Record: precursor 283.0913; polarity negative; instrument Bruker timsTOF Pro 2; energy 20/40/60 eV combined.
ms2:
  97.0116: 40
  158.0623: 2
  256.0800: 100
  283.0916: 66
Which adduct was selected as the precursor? [M-H]-. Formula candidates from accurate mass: C16H16N2OS (+0.9 ppm), C21H13F (-5.5 ppm), C18H17ClO (+6.3 ppm); 33 CHNOPSFCl formulas within 10 ppm. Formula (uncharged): C16H16N2OS. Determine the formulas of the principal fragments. 256.0800 C15H14NOS-; 97.0116 C5H5S-. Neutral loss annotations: CHN (hydrogen cyanide) to 256.0800. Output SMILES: Cc1ccc(C(=O)Nc2ccc(C(C)(C)C#N)cc2)s1. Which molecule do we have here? N-[4-(1-cyano-1-methylethyl)phenyl]-5-methylthiophene-2-carboxamide.
